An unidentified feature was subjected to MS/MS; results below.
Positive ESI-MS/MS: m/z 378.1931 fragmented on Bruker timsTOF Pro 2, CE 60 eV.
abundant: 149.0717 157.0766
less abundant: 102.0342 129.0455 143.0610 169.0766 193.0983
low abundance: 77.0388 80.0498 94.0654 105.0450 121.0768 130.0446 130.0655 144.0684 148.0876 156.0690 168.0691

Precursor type [M+H]+; M(neutral) = 378.1931 - 1.0073 = 377.1858 Da.
Candidate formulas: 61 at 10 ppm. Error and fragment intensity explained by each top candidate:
C18H24FN5O3 -1.3 ppm, 99%
C21H23N5O2 +1.7 ppm, 99%
C19H28N3O3P -2.7 ppm, 99%
C20H28ClN3O2 -3.1 ppm, 99%
Candidate C21H23N5O2 preferred (+1.7 ppm, RDBE 13); candidates such as C18H24FN5O3 achieve the same coverage only with more heteroatom kinds.
Observed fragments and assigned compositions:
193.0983 C10H13N2O2+, loss of C11H11N3
169.0766 C11H9N2+, loss of C10H15N3O2
157.0766 C10H9N2+, loss of C11H15N3O2
149.0717 C8H9N2O+, loss of C13H15N3O
144.0684 C9H8N2+, loss of C12H16N3O2
143.0610 C9H7N2+, loss of C12H17N3O2
129.0455 C8H5N2+, loss of C13H19N3O2
102.0342 C7H4N+, loss of C14H20N4O2
Cleavage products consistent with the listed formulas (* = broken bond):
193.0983 *C(=O)c1nn(C)c2c1CC(C)OC2C
169.0766 *CC(C*)c1cnc2ccccc2n1
144.0684 *C(*)c1cnc2ccccc2n1
143.0610 *C(*)c1cnc2ccccc2n1
ID: CC1Cc2c(C(=O)N3CC(c4cnc5ccccc5n4)C3)nn(C)c2C(C)O1  FORMULA: C21H23N5O2
